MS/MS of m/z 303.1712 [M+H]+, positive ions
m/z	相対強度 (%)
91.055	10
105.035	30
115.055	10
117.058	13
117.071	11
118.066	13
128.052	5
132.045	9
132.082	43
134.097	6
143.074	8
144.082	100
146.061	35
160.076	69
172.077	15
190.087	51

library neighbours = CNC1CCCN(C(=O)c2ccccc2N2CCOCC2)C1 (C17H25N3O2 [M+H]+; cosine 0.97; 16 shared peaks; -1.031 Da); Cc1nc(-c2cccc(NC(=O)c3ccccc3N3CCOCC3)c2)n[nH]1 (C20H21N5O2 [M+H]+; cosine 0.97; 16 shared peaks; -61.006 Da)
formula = C17H22N2O3
precursor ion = C17H23N2O3+
groups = amide; alcohol; aniline nitrogen; benzene ring; morpholine; pyrrolidine
smiles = O=C(c1ccccc1N1CCOCC1)N1CC(O)C2(CC2)C1
instrument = Bruker timsTOF Pro 2
collision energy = 40 eV
ccs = 170.5
